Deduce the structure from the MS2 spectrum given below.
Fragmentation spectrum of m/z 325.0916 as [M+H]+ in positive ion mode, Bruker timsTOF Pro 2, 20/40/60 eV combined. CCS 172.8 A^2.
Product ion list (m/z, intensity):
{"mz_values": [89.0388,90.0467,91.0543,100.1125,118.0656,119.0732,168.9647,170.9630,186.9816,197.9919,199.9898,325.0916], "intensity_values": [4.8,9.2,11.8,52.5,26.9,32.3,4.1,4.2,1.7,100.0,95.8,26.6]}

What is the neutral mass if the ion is [M+H]+? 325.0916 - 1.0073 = 324.0843 Da.
The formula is C15H21BrN2O (+1.8 ppm, RDBE 6).
What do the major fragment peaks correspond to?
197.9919 C8H9BrN+, loss of C7H13NO
168.9647 C7H6Br+, loss of C8H16N2O
119.0732 C8H9N+, loss of C7H13BrNO
118.0656 C8H8N+, loss of C7H14BrNO
100.1125 C6H14N+, loss of C9H8BrNO
91.0543 C7H7+, loss of C8H15BrN2O
90.0467 C7H6+, loss of C8H16BrN2O
89.0388 C7H5+, loss of C8H17BrN2O
Rough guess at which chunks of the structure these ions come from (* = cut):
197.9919 *CNc1ccc(Br)c(C)c1
168.9647 *c1ccc(Br)c(C)c1
119.0732 *CNc1ccc(*)c(C)c1
118.0656 *CNc1ccc(*)c(C)c1
Note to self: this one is C1CCCN(C(=O)CNc2ccc(Br)c(C)c2)CC1, C15H21BrN2O.
